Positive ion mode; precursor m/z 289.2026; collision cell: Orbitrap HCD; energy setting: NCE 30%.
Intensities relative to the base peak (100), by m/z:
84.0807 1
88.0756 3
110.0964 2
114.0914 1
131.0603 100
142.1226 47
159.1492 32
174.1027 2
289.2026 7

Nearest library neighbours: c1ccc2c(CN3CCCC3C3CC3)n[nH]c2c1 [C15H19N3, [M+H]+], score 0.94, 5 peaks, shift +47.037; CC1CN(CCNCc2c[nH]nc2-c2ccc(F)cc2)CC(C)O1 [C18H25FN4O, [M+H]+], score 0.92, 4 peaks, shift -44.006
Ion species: [M+H]+
Molecule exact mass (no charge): 288.1950
Candidate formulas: C16H24N4O (+1.1 ppm), C16H32S2 (+2.7 ppm), C13H25FN4O2 (-2.9 ppm); 4 CHNOPSFCl formulas within 5 ppm
Top-ranked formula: C16H24N4O
For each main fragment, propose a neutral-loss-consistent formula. 159.1492 C8H19N2O+, 142.1226 C8H16NO+, 131.0603 C8H7N2+, 88.0756 C4H10NO+
Structure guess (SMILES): COCCN1CCC(NCc2ccc3nc[nH]c3c2)CC1
